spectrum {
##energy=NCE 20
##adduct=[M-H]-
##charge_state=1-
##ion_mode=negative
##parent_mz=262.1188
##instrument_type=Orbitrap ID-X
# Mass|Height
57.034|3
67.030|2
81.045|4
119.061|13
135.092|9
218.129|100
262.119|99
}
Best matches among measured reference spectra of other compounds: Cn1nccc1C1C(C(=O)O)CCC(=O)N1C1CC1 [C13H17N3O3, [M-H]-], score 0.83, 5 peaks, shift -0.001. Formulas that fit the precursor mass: C8H18ClN7O (-0.2 ppm), C7H18N7O2P (+0.4 ppm), C13H17N3O3 (-3.5 ppm); 6 CHNOPSFCl formulas within 5 ppm. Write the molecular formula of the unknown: C13H17N3O3. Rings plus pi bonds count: 7. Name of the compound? rac-(2R,3R)-1-cyclopropyl-2-(1-methyl-1H-imidazol-5-yl)-6-oxopiperidine-3-carboxylic acid. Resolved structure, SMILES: Cn1cncc1C1C(C(=O)O)CCC(=O)N1C1CC1.
